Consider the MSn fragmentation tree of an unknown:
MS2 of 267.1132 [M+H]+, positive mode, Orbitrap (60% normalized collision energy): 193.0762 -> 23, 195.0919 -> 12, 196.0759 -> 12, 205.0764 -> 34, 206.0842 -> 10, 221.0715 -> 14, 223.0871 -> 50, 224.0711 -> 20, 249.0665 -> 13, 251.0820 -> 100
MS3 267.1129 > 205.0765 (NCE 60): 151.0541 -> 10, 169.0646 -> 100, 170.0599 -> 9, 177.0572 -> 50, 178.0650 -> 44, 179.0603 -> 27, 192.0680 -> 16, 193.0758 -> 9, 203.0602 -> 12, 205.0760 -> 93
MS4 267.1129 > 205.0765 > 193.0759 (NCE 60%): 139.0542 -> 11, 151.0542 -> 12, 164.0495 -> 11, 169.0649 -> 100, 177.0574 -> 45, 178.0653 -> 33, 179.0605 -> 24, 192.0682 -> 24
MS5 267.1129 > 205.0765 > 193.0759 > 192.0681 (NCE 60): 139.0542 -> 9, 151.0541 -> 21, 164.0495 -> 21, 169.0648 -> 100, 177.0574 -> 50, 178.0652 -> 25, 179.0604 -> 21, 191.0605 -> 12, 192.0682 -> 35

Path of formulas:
C16H15N2O2+ -(C2H6O2)-> C14H9N2+ -(C)-> C13H9N2+ -(H)-> C13H8N2+
Formula	C16H14N2O2
Class	Benzenoids > Benzene and substituted derivatives
Smiles	N#CC(=Cc1ccc(OC)c(OC)c1)c1cccnc1
